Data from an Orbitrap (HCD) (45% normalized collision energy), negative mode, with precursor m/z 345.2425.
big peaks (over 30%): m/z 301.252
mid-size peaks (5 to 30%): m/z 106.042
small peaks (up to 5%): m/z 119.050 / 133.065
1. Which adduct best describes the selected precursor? [M-H]-
2. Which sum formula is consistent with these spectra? C22H34O3
3. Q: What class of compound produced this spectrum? Benzoic acids and derivatives
4. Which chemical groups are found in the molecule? carboxylic acid; phenol; benzene ring; long alkyl chain
5. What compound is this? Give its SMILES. CCCCCCC=CCCCCCCCc1cccc(O)c1C(=O)O
6. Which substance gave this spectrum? Ginkgolic acid
